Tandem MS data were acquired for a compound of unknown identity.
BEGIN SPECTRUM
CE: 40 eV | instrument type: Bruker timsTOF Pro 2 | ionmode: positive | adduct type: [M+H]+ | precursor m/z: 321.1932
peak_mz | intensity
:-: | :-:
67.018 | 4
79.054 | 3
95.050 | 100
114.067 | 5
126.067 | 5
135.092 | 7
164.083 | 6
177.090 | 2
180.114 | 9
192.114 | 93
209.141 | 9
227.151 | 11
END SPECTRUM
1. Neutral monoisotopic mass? 320.1848
2. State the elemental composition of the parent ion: C16H25N4O3+
3. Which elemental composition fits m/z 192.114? C10H14N3O+
4. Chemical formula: C16H24N4O3
5. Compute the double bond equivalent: 7
6. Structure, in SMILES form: Cn1nc(C2CC(O)C(CNC(=O)C=C3CCC3)C2)n(C)c1=O
